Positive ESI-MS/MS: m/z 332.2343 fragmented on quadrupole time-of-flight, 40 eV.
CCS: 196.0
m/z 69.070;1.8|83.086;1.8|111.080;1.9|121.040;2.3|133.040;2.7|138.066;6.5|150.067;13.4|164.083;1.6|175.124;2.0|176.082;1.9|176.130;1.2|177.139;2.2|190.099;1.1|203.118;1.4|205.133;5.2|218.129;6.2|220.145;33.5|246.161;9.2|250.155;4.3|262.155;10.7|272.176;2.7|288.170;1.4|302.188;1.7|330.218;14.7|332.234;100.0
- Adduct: [M+H]+
- Formula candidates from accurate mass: C16H30FN3O3 (-0.3 ppm), C19H29N3O2 (+3.2 ppm), C14H29F4N3O (+7.1 ppm); 13 CHNOPSFCl formulas within 10 ppm
- Deduce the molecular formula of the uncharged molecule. C19H29N3O2
- What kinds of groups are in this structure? amide, pyridine, piperidine
- Which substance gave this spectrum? N-(2,6-dimethyloxan-4-yl)-2-(3-methylpiperidin-1-yl)pyridine-4-carboxamide
- What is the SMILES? CC1CCCN(c2cc(C(=O)NC3CC(C)OC(C)C3)ccn2)C1
